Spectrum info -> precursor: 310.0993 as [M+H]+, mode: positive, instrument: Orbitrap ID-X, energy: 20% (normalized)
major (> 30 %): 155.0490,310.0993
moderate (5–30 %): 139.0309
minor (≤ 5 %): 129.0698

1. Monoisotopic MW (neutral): 309.0920
2. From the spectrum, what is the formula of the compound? C19H16ClNO
3. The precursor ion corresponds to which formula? C19H17ClNO+
4. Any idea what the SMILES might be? O=C(NCCc1cccc(Cl)c1)c1cccc2ccccc12
5. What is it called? N-[2-(3-chlorophenyl)ethyl]-1-naphthamide
